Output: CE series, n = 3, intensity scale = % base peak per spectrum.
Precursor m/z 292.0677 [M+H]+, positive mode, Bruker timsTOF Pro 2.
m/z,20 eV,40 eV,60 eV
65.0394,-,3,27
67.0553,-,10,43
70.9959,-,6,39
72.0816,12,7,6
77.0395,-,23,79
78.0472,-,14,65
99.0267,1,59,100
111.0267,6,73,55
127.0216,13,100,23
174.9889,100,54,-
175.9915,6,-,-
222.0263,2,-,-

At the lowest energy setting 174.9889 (C6H7O2S2+) is the base peak; at the highest, 99.0267 (C5H7S+) is.
{"fragments": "174.9889 C6H7O2S2+, 111.0267 C6H7S+, 99.0267 C5H7S+, 72.0816 C4H10N+", "formula": "C11H17NO4S2", "name": "2-[N-(propan-2-yl)-3,5-dimethylthiophene-2-sulfonamido]acetic acid", "smiles": "Cc1cc(C)c(S(=O)(=O)N(CC(=O)O)C(C)C)s1"}
